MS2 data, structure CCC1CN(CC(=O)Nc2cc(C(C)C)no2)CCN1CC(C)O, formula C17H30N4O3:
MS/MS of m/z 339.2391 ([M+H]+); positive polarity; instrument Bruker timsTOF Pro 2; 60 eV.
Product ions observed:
m/z	68.0132	70.0654	82.0651	83.0605	84.0810	86.0966	97.0762	98.0967	100.0760	102.0914	110.0967	111.0920	125.1076	126.1150	139.1238	156.1264
I	38.2	9.3	19.8	6.3	22.1	11.2	8.8	10.2	15.0	9.3	6.4	100.0	10.5	9.7	5.9	17.7
ion	C3H2NO+	C4H8N+	C5H8N+	C4H7N2+	C5H10N+	C5H12N+	C5H9N2+	C6H12N+	C5H10NO+	C5H12NO+	C7H12N+	C6H11N2+	C7H13N2+	C7H14N2+	C8H15N2+	C8H16N2O+
Ion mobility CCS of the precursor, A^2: 191.3
